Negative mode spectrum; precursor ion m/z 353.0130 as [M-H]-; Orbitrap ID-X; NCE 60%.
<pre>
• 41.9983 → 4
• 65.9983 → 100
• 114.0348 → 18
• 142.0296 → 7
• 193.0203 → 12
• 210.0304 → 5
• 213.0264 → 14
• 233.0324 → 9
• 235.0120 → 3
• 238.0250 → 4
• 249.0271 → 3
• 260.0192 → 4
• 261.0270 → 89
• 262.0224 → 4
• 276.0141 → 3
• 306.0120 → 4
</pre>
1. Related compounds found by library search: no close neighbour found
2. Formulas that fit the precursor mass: C13H9Cl2FN6O (+1.1 ppm), C12H3FN10OS (+1.9 ppm), C13H5F3N4O5 (-2.6 ppm), C12H11N4O5PS (+4.2 ppm), C17H5F3N4S (+4.4 ppm); 77 CHNOPSFCl formulas within 5 ppm
3. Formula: C13H5F3N4O5
4. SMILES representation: N#Cc1c(C(F)(F)F)c([N+](=O)[O-])c(-c2cccc([N+](=O)[O-])c2)[nH]c1=O
5. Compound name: SynuClean-D
